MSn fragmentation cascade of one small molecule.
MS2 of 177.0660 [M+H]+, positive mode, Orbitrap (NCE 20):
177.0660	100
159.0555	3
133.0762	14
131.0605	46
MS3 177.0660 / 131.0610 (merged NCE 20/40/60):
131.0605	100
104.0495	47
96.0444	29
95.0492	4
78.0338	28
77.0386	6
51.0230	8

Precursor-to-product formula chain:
C9H9N2O2+, minus CH2O2 gives C8H7N2+
FORMULA: C9H8N2O2
SMILES: O=C(O)Cc1cnn2ccccc12
